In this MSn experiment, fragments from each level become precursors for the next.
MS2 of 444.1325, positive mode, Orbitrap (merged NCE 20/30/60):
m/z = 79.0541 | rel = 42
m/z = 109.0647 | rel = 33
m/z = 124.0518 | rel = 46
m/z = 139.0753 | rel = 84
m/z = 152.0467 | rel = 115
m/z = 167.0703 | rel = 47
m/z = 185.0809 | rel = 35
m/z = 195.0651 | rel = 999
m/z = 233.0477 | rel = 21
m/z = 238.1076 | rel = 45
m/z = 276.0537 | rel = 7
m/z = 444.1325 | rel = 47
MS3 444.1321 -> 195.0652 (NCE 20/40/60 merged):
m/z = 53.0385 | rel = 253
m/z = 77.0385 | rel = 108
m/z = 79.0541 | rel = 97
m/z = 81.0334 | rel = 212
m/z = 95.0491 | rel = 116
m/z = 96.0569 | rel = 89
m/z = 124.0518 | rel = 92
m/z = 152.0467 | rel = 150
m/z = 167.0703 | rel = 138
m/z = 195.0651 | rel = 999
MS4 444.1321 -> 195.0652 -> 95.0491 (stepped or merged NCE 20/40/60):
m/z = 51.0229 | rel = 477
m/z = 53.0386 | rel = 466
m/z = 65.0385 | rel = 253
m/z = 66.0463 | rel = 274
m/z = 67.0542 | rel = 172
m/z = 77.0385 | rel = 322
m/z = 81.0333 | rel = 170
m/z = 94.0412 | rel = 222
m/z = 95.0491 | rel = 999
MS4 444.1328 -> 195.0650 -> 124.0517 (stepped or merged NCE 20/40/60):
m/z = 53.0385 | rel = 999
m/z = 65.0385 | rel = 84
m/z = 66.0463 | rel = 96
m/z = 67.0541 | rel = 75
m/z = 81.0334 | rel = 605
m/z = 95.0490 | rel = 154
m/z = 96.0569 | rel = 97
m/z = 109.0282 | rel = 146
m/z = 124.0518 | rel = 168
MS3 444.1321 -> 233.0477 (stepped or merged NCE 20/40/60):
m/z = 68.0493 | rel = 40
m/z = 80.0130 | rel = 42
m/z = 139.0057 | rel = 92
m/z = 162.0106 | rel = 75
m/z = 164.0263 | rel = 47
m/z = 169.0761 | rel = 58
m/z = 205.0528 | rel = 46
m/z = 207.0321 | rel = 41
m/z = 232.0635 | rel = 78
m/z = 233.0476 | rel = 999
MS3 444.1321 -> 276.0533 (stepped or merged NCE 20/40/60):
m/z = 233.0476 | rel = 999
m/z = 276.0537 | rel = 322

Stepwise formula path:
C22H23ClN3O5+ -(C12H12ClN3O)-> C10H11O4+ -(C3H3O2)-> C7H8O2+
C22H23ClN3O5+ -(C10H13NO4)-> C12H10ClN2O+
C22H23ClN3O5+ -(C9H12O3)-> C13H11ClN3O2+
Give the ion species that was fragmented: [M+H]+. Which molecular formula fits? C22H22ClN3O5. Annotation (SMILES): COc1cc(C(=O)NCCn2nc(-c3ccc(Cl)cc3)ccc2=O)cc(OC)c1OC.
